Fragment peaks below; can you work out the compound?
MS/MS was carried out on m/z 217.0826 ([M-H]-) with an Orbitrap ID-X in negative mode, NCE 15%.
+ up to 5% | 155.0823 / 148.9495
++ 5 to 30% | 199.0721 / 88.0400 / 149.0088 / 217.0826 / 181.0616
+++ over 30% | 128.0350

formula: C8H14N2O5
smiles: CC(NC(=O)CCC(N)C(=O)O)C(=O)O
name: Gamma-Glutamylalanine
